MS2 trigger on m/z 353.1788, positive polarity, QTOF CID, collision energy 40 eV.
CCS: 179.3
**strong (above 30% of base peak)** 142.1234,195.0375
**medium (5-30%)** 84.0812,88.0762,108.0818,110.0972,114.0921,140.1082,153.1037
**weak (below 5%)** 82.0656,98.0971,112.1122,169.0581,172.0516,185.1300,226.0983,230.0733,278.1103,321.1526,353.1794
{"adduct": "[M+H]+", "diagnostic_ions": "84.0812 = tetrahydropyridinium (piperidine type)", "formula": "C17H22F2N4O2", "smiles": "COCCN1CCC(NC(=O)c2c(C(F)F)nc3ccccn23)CC1"}
